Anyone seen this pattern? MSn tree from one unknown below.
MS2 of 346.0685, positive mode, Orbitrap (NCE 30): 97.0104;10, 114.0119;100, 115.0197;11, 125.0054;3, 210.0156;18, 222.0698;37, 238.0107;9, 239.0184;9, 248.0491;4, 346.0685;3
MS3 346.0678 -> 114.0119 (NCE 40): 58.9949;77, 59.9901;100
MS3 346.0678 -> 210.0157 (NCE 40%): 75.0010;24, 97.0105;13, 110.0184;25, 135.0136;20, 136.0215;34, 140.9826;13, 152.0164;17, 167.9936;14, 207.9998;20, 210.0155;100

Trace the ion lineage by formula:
C16H16N3O2S2+ -(C13H12O2S)-> C3H4N3S+
C16H16N3O2S2+ -(C8H8O2)-> C8H8N3S2+
1. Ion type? [M+H]+
2. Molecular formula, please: C16H15N3O2S2
3. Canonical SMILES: Cc1ccc(OCc2nnc(NC(=O)Cc3cccs3)s2)cc1
